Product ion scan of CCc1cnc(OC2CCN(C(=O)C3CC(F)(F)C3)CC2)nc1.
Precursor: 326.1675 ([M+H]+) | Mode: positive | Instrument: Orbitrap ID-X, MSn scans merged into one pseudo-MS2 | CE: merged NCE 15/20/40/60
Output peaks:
55.0416 13 C3H5N+
71.0291 13 C4H4F+
84.0807 31 C5H10N+
99.0241 17 C5H4FO+
125.0708 100 C6H9N2O+
182.0976 23 C10H13FNO+
202.1037 42 C10H14F2NO+
326.1671 13 C16H22F2N3O2+
